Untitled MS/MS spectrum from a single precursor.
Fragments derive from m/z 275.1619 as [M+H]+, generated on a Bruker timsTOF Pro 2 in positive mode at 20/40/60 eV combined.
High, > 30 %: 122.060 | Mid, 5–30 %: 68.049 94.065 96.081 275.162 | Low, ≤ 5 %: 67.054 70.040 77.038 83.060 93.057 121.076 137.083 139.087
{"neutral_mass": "274.1542", "precursor_ion": "C13H19N6O+", "fragments": "139.087 C7H11N2O+; 137.083 C6H9N4+; 122.060 C7H8NO+; 96.081 C6H10N+; 94.065 C6H8N+; 68.049 C4H6N+", "formula": "C13H18N6O", "groups": "amide, secondary amine, pyrrolidine", "smiles": "Cc1ccc(C(=O)NC2CNCC2n2ccnn2)n1C", "name": "1,5-dimethyl-N-[(3R,4S)-4-(1H-1,2,3-triazol-1-yl)pyrrolidin-3-yl]-1H-pyrrole-2-carboxamide"}
